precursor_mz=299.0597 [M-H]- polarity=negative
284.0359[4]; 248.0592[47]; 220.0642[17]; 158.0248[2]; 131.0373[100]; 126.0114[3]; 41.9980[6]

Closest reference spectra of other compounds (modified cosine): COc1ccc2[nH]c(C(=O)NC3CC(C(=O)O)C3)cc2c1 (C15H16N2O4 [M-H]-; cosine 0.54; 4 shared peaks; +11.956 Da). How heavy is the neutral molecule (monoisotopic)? 300.0666. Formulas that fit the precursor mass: C9H12F4N4OS (+0.6 ppm), C16H13ClN2O2 (+1.4 ppm), C11H16ClF3N2S (-1.7 ppm), C14H12N4O2S (-3.7 ppm), C12H6F2N8 (-4.6 ppm); 25 CHNOPSFCl formulas within 5 ppm. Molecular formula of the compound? C16H13ClN2O2. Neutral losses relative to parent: CH3 (a methyl radical) to 284.0359. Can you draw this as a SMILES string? COc1ccc2[nH]c(C(=O)Nc3ccccc3Cl)cc2c1. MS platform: Orbitrap ID-X. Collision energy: 60% (normalized).
